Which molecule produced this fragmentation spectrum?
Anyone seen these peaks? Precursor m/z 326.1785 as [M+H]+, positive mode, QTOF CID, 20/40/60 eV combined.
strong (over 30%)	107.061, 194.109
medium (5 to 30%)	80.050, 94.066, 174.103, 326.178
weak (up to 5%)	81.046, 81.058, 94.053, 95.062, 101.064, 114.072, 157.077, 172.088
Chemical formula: C18H20FN5
Please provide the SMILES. N#Cc1ccc(CNCC2CC(F)CN2Cc2ncccn2)cc1
State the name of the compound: 4-[({[(2S,4S)-4-fluoro-1-[(pyrimidin-2-yl)methyl]pyrrolidin-2-yl]methyl}amino)methyl]benzonitrile
